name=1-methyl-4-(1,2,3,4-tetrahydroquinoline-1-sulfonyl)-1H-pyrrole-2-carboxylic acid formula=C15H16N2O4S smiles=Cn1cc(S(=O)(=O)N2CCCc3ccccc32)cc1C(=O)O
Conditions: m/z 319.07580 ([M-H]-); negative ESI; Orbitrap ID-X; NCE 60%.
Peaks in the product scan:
intense, > 30 %: m/z 63.96192 [O2S-]
moderate, 5–30 %: m/z 143.00404 [C5H5NO2S-], 141.99625 [C5H4NO2S-], 132.08138 [C9H10N-]
faint, ≤ 5 %: m/z 64.01869 [C4H2N-], 80.05006 [C5H6N-], 144.01186 [C5H6NO2S-]
